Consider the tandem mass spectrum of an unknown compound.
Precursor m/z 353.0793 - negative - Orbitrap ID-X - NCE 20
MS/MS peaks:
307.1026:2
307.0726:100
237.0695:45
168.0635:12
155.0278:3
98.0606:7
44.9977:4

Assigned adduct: [M+HCOO]-. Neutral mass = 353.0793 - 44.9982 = 308.0811 Da.
32 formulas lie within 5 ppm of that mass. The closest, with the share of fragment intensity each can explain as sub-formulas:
C12H15F3N2O2S +1.5 ppm, 100%
C10H12N8O2S +2.3 ppm, 100%
C7H16ClF3N6S +4.3 ppm, 100%
C7H11ClF2N10 -4.5 ppm, 99%
Peak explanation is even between C12H15F3N2O2S and C10H12N8O2S. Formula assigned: C12H15F3N2O2S (+1.5 ppm, RDBE 5).
Fragment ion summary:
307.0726 C12H14F3N2O2S-, loss of formic acid from the adduct (CH2O2)
98.0606 C5H8NO-, loss of C8H8F3NO3S
Which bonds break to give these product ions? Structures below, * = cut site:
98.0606 *N1CCC(*)(O)CC1
Record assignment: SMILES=Cc1cscc1NC(=O)N1CCC(O)(C(F)(F)F)CC1; formula=C12H15F3N2O2S
